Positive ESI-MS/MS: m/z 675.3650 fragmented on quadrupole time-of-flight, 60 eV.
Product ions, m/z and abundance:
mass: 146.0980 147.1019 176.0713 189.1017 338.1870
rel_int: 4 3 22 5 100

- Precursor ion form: [2M+H]+
- Monoisotopic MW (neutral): 337.1790
- PRECURSOR_FORMULA: C40H47N6O4+
- Assign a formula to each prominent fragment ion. 338.1870 C20H24N3O2+; 189.1017 C11H13N2O+; 176.0713 C10H10NO2+; 146.0980 C10H12N+
- Suggest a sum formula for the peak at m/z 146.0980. C10H12N+
- What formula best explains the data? C20H23N3O2
- Calc. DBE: 11
- Functional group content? amide, pyridine, piperidine
- Structure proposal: O=C(c1cc(=O)[nH]c2c1CCCC2)N1CCCC(c2ccccn2)C1
